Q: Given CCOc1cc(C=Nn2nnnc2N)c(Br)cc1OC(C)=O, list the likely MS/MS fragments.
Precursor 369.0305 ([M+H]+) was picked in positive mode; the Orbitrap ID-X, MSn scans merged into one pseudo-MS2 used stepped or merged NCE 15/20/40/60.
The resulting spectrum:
30-100%	192.064; 269.974; 299.014
5-30%	135.066; 163.050; 192.089; 200.955; 270.982
